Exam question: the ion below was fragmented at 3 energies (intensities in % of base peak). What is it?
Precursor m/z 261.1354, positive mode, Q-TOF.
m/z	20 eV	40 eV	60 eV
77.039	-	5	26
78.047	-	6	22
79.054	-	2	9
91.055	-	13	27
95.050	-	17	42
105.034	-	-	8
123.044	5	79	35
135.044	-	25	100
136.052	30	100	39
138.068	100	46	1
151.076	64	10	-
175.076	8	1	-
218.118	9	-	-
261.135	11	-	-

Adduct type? [M+H]+. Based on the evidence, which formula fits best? C13H16N4O2. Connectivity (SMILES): C1CC1n1nnnc1COc1ccc(C)cc1OC.
